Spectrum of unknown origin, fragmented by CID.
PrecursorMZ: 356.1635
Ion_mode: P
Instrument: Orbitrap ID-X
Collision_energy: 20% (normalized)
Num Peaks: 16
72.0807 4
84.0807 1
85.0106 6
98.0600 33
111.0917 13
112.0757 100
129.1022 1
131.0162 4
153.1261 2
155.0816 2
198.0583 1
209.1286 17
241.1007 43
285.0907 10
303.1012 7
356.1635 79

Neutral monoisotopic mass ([M+H]+): 356.1635 - 1.0073 = 355.1562 Da
Accurate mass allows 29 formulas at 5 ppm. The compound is C16H25N3O4S (-1.0 ppm, 6 rings plus double bonds).
Observed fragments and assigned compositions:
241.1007 C11H17N2O2S+, loss of C5H9NO2
209.1286 C11H17N2O2+, loss of C5H9NO2S
112.0757 C6H10NO+, loss of C10H16N2O3S
111.0917 C6H11N2+, loss of C10H15NO4S
98.0600 C5H8NO+, loss of C11H18N2O3S
Possible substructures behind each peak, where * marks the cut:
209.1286 *C(=O)C1CCN(C(=O)N2CCCC2)CC1
98.0600 *C(=O)N1CCCC1
Pretty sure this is O=C(N1CCCC1)N1CCC(C(=O)NC2CSC(C(=O)O)C2)CC1 - formula checks out as C16H25N3O4S.
The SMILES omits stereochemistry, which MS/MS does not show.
